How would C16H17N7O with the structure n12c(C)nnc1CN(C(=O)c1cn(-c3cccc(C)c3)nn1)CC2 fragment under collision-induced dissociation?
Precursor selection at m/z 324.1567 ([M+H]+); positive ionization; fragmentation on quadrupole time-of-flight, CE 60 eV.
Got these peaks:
{91.0546, 1.00} C7H7+,
{130.0659, 0.54},
{158.0605, 0.30},
{103.0549, 0.28},
{137.0828, 0.25} C6H9N4+,
{144.0812, 0.23},
{143.0742, 0.18},
{160.0761, 0.18}
CCS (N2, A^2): 186.1
